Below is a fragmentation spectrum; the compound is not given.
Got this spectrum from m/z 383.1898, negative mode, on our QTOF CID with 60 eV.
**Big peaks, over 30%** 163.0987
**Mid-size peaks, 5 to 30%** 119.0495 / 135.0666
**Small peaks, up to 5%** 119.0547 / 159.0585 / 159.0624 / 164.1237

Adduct [M+HCOO]- -> M = 383.1898 - 44.9982 = 338.1916 Da
Elemental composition C17H24F2N4O (-0.7 ppm, RDBE 7), picked from 31 formulas within 10 ppm.
Explained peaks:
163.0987 C8H11N4-, loss of C10H14F2O3
159.0624 C8H9F2O-, loss of C10H16N4O2
135.0666 C6H7N4-, loss of C12H18F2O3
119.0495 C8H7O-, loss of C10H18F2N4O2
Annotation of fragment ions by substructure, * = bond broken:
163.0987 *Nc1cc(N2CCCC2)ncn1
159.0624 *C1(CO)CC2(CC(F)(F)C2)C1
Final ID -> OCC1(CNc2cc(N3CCCC3)ncn2)CC2(CC(F)(F)C2)C1 | C17H24F2N4O
